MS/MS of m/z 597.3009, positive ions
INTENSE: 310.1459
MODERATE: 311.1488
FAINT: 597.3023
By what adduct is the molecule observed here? [2M+Na]+
Q: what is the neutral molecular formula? C14H25NO3S
Major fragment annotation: 310.1459 C14H25NNaO3S+
Instrument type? Bruker timsTOF Pro 2
CE: 20 eV
Collision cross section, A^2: 248.0
